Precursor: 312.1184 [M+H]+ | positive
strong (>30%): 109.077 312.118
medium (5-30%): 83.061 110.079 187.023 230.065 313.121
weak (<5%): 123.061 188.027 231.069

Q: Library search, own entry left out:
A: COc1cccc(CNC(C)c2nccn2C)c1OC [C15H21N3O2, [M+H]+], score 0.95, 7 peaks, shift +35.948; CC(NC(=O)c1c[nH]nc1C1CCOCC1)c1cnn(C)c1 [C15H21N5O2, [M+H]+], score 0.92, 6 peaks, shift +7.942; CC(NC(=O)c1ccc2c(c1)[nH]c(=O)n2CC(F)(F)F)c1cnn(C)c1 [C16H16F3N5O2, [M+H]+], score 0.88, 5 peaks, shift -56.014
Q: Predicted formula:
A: C14H18FN3O2S
Q: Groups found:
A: sulfonamide, benzene ring, pyrazole, aryl fluoride
Q: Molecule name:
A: 4-fluoro-3,5-dimethyl-N-[1-(1-methyl-1H-pyrazol-4-yl)ethyl]benzene-1-sulfonamide
Q: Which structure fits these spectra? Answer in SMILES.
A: Cc1cc(S(=O)(=O)NC(C)c2cnn(C)c2)cc(C)c1F
Q: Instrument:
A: Bruker timsTOF Pro 2
Q: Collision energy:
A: 20 eV
Q: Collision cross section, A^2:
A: 178.7
